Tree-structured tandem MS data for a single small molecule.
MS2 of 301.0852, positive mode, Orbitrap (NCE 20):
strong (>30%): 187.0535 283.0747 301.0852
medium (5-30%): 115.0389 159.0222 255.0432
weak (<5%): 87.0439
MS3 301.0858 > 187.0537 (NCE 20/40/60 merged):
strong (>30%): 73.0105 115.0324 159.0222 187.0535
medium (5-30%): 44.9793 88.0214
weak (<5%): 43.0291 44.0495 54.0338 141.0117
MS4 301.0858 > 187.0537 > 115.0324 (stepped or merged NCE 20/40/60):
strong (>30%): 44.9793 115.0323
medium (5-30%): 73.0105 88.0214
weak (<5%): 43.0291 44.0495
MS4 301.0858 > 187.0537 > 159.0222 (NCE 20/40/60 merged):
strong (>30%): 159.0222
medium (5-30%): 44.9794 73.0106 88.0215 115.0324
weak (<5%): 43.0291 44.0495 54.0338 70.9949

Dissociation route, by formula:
C12H17N2O5S+ -(C5H6O3)-> C7H11N2O2S+ -(C3H4O2)-> C4H7N2S+
C12H17N2O5S+ -(C5H6O3)-> C7H11N2O2S+ -(C2H4)-> C5H7N2O2S+
ADDUCT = [M+H]+
FORMULA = C12H16N2O5S
SMILES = CCOC(=O)c1sc(NC(=O)CCCC(=O)O)nc1C
